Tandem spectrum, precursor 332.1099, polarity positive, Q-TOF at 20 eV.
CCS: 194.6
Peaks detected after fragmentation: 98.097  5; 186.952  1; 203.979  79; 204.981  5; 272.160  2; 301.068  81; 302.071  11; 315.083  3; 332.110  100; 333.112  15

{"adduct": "[M+H]+", "neutral_mass": "331.1024", "precursor_ion": "C13H22N3O3S2+", "formula": "C13H21N3O3S2", "rdbe": "5", "groups": "amide; secondary amine; sulfonamide; piperidine; thiophene", "smiles": "c1(S(N)(=O)=O)cc(C(=O)N2CCC(CNC)CC2)sc1C"}
